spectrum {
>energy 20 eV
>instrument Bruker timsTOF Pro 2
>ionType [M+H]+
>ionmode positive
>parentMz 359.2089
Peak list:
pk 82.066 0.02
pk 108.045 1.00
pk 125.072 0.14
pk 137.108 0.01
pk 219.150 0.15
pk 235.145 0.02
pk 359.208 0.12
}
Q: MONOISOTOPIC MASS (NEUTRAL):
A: 358.2005
Q: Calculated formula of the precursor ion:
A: C19H27N4O3+
Q: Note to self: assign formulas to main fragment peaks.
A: 219.150 C13H19N2O+, 125.072 C6H9N2O+, 108.045 C6H6NO+
Q: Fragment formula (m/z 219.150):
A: C13H19N2O+
Q: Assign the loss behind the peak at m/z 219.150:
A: C6H8N2O2
Q: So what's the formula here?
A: C19H26N4O3
Q: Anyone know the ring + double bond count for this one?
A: 9
Q: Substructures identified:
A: amide
Q: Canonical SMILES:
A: Cn1ccc(C(=O)NC2(c3noc(C4CCCO4)n3)CCCCCC2)c1
Q: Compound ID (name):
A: 1-methyl-N-{1-[5-(oxolan-2-yl)-1,2,4-oxadiazol-3-yl]cycloheptyl}-1H-pyrrole-3-carboxamide
